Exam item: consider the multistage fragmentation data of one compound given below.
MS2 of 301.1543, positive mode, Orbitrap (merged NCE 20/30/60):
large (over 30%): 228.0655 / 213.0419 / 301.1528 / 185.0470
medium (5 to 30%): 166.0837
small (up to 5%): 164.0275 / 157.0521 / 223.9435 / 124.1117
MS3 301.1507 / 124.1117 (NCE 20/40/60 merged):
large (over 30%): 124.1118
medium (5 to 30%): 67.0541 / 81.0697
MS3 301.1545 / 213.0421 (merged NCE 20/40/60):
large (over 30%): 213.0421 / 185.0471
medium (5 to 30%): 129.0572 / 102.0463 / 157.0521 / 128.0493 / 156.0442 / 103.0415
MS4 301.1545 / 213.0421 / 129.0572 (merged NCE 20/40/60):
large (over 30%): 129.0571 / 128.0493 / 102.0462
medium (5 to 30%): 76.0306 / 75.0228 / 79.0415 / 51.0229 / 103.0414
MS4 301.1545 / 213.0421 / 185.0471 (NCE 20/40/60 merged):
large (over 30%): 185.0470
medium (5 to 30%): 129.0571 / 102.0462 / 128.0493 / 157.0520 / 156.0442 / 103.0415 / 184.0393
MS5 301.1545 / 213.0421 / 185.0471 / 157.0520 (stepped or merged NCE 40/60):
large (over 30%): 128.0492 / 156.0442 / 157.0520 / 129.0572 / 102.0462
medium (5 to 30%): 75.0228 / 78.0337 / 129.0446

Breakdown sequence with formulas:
C17H21N2O3+, minus C5H14N gives C12H7NO3+, minus CO gives C11H7NO2+, minus CO gives C10H7NO+
ADDUCT: [M+H]+
FORMULA: C17H20N2O3
SMILES: CCN(CC)C(=O)c1cccnc1Oc1ccccc1OC
